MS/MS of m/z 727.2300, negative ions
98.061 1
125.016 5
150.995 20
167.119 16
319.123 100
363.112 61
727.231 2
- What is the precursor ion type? [2M-H]-
- From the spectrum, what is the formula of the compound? C18H21ClN2O4
- What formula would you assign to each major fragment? 363.112 C18H20ClN2O4-; 167.119 C9H15N2O-; 150.995 C8H4ClO-
- Top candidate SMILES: O=C(Cc1cccc(Cl)c1)N1CCN(C(=O)C2(C(=O)O)CCC2)CC1
- Instrument: Bruker timsTOF Pro 2
- Collision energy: 20/40/60 eV combined
- Collision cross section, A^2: 258.4
